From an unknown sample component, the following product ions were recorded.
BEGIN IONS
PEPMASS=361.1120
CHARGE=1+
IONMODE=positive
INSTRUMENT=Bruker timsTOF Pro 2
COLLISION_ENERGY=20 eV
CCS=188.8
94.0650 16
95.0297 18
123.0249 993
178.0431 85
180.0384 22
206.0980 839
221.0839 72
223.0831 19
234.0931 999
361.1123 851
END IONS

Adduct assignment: [M+H]+. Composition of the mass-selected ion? C19H19ClFN2O2+. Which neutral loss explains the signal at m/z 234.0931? C6H6ClN. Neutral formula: C19H18ClFN2O2. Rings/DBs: 11. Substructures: amide; benzene ring; piperidine; aryl fluoride; aryl chloride. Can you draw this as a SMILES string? O=C(Nc1ccc(Cl)cc1)C1CCN(C(=O)c2ccc(F)cc2)CC1.
